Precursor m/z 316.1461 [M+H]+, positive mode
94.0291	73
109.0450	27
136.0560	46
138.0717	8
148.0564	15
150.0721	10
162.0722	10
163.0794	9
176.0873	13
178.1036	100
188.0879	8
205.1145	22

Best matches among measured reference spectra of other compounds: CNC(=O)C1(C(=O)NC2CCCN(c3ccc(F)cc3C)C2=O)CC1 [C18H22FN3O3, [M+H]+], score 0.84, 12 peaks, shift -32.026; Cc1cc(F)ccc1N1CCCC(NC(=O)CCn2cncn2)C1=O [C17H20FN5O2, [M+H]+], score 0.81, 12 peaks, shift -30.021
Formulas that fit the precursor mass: C18H22NO2P (0.0 ppm), C17H18FN3O2 (+1.6 ppm), C9H25N5O3S2 (-3.4 ppm), C12H19ClFN7 (+4.4 ppm); 34 CHNOPSFCl formulas within 10 ppm
So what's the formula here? C17H18FN3O2
Precursor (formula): C17H19FN3O2+
Label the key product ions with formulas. 178.1036 C11H13FN+; 136.0560 C8H7FN+; 94.0291 C5H4NO+
Which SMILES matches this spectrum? O=C(NC1CCCN(c2ccc(F)cc2C)C1=O)c1ccc[nH]1
Which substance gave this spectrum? N-[1-(4-fluoro-2-methylphenyl)-2-oxopiperidin-3-yl]-1H-pyrrole-2-carboxamide
Instrument: Bruker timsTOF Pro 2
Which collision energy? 60 eV
Collision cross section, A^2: 173.3
